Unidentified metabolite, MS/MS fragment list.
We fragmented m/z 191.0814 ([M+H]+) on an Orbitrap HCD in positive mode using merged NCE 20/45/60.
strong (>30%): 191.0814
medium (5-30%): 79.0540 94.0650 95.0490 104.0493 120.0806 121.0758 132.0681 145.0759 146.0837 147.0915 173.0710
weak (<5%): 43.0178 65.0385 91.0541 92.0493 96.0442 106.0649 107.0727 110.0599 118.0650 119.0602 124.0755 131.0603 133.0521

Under [M+H]+, neutral M equals 191.0814 - 1.0073 = 190.0741 Da.
Entry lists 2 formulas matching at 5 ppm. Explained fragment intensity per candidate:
C10H10N2O2 -0.5 ppm, 100%
C5H11ClN6 +4.0 ppm, 2%
Since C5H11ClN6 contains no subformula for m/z 147.0915, and C10H10N2O2 yields C9H11N2+, the latter is preferred.
best_formula=C10H10N2O2 ppm_error=-0.5 rdbe=7
Fragment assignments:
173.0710 C10H9N2O+, loss of water (H2O)
147.0915 C9H11N2+, loss of carbon dioxide (CO2)
146.0837 C9H10N2+, loss of CHO2
145.0759 C9H9N2+, loss of formic acid (or H2O + CO) (CH2O2)
132.0681 C8H8N2+, loss of C2H3O2
Fragment-to-structure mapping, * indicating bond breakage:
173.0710 *C(=O)c1c(C)nn2c(C)cccc12
147.0915 *c1c(C)nn2c(C)cccc12
146.0837 *c1c(C)nn2c(C)cccc12
145.0759 *c1c(C)nn2c(C)cccc12
The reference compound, c1(C)nn2c(C)cccc2c1C(=O)O, has the formula C10H10N2O2.
